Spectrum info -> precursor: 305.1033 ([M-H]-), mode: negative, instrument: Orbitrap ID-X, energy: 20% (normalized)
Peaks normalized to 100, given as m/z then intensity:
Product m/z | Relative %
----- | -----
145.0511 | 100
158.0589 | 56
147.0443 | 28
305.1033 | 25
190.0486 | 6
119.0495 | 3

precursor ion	C17H13N4O2-
fragments	158.0589 C8H6N4-, 147.0443 C9H7O2-, 145.0511 C7H5N4-, 119.0495 C8H7O-
formula	C17H14N4O2
rdbe	13
groups	pyridine, furan, pyrimidine
smiles	c1coc(C(CNc2ncnc3cnccc23)c2ccco2)c1
